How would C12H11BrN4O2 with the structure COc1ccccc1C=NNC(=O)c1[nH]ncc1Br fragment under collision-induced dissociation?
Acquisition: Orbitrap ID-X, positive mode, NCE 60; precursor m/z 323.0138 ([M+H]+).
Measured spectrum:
strong (>30%): 172.9347 [C4H2BrN2O+] 190.9452
medium (5-30%): 65.0386 [C5H5+] 66.0100 77.0386 [C6H5+] 79.0542 [C6H7+] 95.0492 [C6H7O+] 105.0448 [C6H5N2+] 107.0492 [C7H7O+] 121.0649 151.0867 [C8H11N2O+]
weak (<5%): 91.0543 [C7H7+] 106.0651 [C7H8N+] 116.9335 119.0366 [C7H5NO+] 134.0601 [C8H8NO+]
